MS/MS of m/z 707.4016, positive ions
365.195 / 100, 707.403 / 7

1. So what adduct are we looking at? [2M+Na]+
2. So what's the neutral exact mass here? 342.2056
3. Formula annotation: C19H26N4O2
4. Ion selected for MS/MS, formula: C38H52N8NaO4+
5. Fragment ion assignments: 365.195 C19H26N4NaO2+
6. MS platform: Bruker timsTOF Pro 2
7. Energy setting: 20 eV
8. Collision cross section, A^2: 279.9
